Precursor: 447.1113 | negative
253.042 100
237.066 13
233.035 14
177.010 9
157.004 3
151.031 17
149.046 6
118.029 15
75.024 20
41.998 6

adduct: [M-H]-
formula: C23H17FN4O5
diagnostic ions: 41.998 = cyanate
smiles: COC(=O)Nc1cc(NC(=O)c2ccc3c(=O)n(-c4ccccc4)c(=O)[nH]c3c2)ccc1F
instrument: Orbitrap ID-X
collision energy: NCE 60
